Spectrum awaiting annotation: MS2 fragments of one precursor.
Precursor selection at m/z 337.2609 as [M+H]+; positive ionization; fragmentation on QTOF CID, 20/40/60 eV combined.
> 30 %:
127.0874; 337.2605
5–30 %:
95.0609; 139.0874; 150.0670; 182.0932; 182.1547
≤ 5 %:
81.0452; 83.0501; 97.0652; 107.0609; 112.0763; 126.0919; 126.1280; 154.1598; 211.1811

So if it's [M+H]+, the molecule itself is 337.2609 - 1.0073 = 336.2536 Da.
11 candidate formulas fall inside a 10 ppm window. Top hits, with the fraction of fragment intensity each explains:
C11H32N10S +1.2 ppm, 21%
C18H32N4O2 +3.3 ppm, 100%
C13H33ClN8 +5.8 ppm, 12%
C13H30F2N8 -7.5 ppm, 14%
C11H29FN10O +7.9 ppm, 75%
C18H32N4O2 was retained as the molecular formula: +3.3 ppm, RDBE 5, best fragment agreement.
Taking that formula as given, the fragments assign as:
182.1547 C11H20NO+, loss of C7H13N3O
182.0932 C8H12N3O2+, loss of C10H21N
139.0874 C7H11N2O+, loss of C11H22N2O
127.0874 C6H11N2O+, loss of C12H22N2O
95.0609 C5H7N2+, loss of C13H26N2O2
Likely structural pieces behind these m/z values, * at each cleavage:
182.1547 *C(=O)N1CCC(C)(C)CC(C)(C)C1
182.0932 *C(=O)NCc1cnn(CCOC)c1
139.0874 *Cc1cnn(CCOC)c1
127.0874 *c1cnn(CCOC)c1
The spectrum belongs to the C18H32N4O2 compound COCCn1cc(CNC(=O)N2CCC(C)(C)CC(C)(C)C2)cn1.
